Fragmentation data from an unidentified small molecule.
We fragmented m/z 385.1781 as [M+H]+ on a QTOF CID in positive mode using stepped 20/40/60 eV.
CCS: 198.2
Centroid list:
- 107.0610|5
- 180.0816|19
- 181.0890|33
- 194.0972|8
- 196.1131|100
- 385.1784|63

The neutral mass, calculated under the [M+H]+ assumption, is 385.1781 - 1.0073 = 384.1708 Da.
Of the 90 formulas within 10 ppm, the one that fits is C22H20N6O (+2.5 ppm, RDBE 16).
Product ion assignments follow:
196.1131 C14H14N+, loss of C8H7N5O
194.0972 C14H12N+, loss of C8H9N5O
181.0890 C13H11N+, loss of C9H10N5O
180.0816 C13H10N+, loss of C9H11N5O
107.0610 C6H7N2+, loss of C16H14N4O
Match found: C22H20N6O / Cc1ccc(CC(NC(=O)c2ccc(-n3ccnc3)nn2)c2ccccn2)cc1
